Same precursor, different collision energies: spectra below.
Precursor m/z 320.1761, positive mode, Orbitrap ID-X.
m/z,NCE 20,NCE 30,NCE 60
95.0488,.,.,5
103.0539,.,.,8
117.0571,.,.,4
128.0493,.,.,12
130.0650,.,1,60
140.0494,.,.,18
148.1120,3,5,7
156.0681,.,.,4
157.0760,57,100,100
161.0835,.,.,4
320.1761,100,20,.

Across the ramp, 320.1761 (C20H22N3O+) is the base peak at the low end and 157.0760 (C10H9N2+) at the high end.
Adduct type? [M+H]+. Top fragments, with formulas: 157.0760 C10H9N2+; 140.0494 C10H6N+; 130.0650 C9H8N+; 128.0493 C9H6N+. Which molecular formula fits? C20H21N3O. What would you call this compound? N-mesityl-2-(3-phenyl-1H-pyrazol-1-yl)acetamide. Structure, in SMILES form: c1cccc(-c2ccn(CC(=O)Nc3c(C)cc(C)cc3C)n2)c1.
